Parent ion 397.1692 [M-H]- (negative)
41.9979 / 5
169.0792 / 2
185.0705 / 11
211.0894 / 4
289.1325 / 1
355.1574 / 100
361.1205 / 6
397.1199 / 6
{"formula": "C21H26N4O2S", "fragments": "355.1574 C19H23N4OS-, 211.0894 C10H15N2OS-, 185.0705 C11H9N2O-, 41.9979 CNO-", "neutral_losses": "C2H2O (ketene) to 355.1574", "class": "Indoles and derivatives / Indoles", "smiles": "CC(=O)N(CC(C)C)c1nc(C)c(C(=O)NCCc2c[nH]c3ccccc23)s1", "instrument": "Orbitrap ID-X", "collision_energy": "15% (normalized)"}
